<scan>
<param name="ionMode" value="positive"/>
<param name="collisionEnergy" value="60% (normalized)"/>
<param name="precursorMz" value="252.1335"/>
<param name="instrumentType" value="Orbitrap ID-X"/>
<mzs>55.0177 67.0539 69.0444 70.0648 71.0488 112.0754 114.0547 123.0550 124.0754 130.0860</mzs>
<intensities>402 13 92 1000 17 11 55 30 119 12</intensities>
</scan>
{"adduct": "[M+H]+", "candidate_formulas": "C7H18ClN7O (+0.3 ppm), C10H19F2N3S (-2.2 ppm), C12H17N3O3 (-3.1 ppm), C12H20ClF2N (+3.9 ppm)", "formula": "C12H17N3O3", "fragments": "124.0754 C7H10NO+; 114.0547 C5H8NO2+; 70.0648 C4H8N+; 69.0444 C3H5N2+; 55.0177 C3H3O+", "diagnostic_ions": "70.0648 = pyrrolinium (proline/pyrrolidine immonium)", "groups": "carboxylic acid, amide, pyrrolidine, pyrazole", "smiles": "O=C(O)CC1CCCN1C(=O)CCn1cccn1"}
